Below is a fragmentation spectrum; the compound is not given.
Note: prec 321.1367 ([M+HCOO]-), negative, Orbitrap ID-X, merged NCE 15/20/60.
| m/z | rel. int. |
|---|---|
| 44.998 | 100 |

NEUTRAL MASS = 276.1386
FORMULA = C14H17FN4O
GROUPS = urea, benzene ring, pyrazole, aryl fluoride
SMILES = c1(C(C)NC(=O)NCC)ccc(-n2cccn2)c(F)c1
